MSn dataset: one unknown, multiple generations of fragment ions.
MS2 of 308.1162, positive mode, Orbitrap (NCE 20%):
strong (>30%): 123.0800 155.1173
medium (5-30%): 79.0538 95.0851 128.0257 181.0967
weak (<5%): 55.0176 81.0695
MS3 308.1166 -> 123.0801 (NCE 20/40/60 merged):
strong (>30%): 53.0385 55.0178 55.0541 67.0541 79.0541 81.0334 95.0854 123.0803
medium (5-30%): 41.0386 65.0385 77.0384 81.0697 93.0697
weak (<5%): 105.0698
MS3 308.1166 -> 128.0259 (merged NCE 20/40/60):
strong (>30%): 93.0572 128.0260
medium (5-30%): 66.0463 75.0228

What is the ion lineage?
C15H19ClN3O2+ -(C7H8ClN3O)-> C8H11O+
C15H19ClN3O2+ -(C9H12N2O2)-> C6H7ClN+
{"adduct": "[M+H]+", "formula": "C15H18ClN3O2", "class": "N-phenylureas", "smiles": "O=C(NNC(=O)C1C2CCCCC21)Nc1ccc(Cl)cc1", "name": "2-(bicyclo[4.1.0]hept-7-ylcarbonyl)-N-(4-chlorophenyl)hydrazinecarboxamide"}
